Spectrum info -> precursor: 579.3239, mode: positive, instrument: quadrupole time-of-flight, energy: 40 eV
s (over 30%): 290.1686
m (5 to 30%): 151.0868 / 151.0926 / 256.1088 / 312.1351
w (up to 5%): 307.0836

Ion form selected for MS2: [2M+H]+
Monoisotopic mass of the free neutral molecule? 289.1590
Empirical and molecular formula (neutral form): C16H20FN3O
Name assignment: N-[2-(4-fluorophenyl)ethyl]-3-(2-methylpropyl)-1H-pyrazole-5-carboxamide
Give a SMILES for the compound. CC(C)Cc1cc(C(=O)NCCc2ccc(F)cc2)[nH]n1
